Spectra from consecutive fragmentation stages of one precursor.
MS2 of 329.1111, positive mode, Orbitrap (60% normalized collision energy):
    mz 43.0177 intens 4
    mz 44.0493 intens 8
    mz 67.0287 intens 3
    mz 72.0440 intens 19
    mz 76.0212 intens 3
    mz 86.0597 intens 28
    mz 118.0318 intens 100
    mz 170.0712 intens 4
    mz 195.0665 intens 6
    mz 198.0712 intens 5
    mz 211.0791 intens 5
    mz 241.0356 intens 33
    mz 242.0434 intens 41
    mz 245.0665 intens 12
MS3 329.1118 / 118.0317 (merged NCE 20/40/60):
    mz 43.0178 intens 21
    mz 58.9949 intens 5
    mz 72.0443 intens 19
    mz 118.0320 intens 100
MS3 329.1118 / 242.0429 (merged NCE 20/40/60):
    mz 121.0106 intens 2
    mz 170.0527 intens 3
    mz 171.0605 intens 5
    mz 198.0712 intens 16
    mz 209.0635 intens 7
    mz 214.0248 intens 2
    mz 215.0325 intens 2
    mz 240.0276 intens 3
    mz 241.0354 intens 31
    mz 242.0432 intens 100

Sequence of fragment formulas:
C18H18FN2OS+, minus C14H10FN gives C4H8NOS+
C18H18FN2OS+, minus C4H9NO gives C14H9FNS+
{"adduct": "[M+H]+", "formula": "C18H17FN2OS", "smiles": "CC(=O)NCCSc1c(-c2ccc(F)cc2)[nH]c2ccccc12"}
